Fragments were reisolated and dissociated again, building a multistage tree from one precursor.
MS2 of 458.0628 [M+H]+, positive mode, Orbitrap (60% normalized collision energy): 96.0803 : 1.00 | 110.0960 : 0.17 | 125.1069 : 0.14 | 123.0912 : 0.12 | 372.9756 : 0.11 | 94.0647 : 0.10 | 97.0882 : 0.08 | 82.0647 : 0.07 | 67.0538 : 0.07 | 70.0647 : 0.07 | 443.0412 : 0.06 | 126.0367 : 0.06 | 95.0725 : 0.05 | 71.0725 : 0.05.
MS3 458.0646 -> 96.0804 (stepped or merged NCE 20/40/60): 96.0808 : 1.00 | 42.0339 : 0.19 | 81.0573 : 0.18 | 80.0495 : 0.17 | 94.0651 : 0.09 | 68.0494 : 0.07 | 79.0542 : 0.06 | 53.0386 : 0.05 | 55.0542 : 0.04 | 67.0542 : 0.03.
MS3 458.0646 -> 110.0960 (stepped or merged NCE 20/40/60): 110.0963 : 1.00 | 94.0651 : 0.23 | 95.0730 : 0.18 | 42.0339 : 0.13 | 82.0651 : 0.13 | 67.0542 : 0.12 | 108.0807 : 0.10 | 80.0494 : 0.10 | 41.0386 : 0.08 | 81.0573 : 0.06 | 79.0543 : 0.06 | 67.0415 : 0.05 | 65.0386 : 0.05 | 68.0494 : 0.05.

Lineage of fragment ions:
C20H21BrN5OS+ -(C14H11BrN4OS)-> C6H10N+
Formula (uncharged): C20H20BrN5OS. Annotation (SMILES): COc1c(-c2nn3c(C4CCN(C)CC4)nnc3s2)cc2ccccc2c1Br.
